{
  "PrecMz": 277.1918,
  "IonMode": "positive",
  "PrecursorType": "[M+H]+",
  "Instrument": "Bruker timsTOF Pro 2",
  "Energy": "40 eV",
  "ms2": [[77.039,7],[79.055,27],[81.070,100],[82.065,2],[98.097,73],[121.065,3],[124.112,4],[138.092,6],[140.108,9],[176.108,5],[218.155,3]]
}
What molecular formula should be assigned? C16H24N2O2
Predicted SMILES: C(CNC1CCC(NC(C)=O)CC1)Oc1ccccc1
